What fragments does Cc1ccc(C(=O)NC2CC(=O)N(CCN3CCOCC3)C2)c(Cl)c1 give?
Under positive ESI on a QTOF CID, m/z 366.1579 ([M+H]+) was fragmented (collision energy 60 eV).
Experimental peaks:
Ion m/z,rel. int.,annotation
82.066,43,C5H8N+
110.061,100,C6H8NO+
114.092,5,C6H12NO+
125.016,3,C7H6Cl+
153.011,7,C8H6ClO+
Collision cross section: 182.5
